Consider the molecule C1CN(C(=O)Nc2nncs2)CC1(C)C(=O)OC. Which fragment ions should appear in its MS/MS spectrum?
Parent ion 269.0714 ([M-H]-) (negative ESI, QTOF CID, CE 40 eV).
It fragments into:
(210.0888 100)
(110.0362 20)
(110.0611 7) = C6H8NO-
(142.0871 4) = C7H12NO2-
Ion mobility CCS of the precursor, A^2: 163.8
